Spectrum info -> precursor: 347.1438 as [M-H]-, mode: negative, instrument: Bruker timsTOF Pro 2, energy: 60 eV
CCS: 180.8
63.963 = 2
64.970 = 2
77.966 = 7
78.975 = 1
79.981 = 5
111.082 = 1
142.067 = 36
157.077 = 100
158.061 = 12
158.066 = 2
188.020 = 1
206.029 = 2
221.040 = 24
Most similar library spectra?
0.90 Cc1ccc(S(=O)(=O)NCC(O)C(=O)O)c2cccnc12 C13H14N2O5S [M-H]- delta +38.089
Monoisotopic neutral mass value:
348.1508
Elemental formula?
C18H24N2O3S
Determine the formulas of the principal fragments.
142.067 C10H8N-; 79.981 H2NO2S-; 77.966 NO2S-
Detected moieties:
alcohol, sulfonamide, benzene ring, pyridine
SMILES:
Cc1ccc(S(=O)(=O)NCC2(C(O)C(C)C)CC2)c2cccnc12
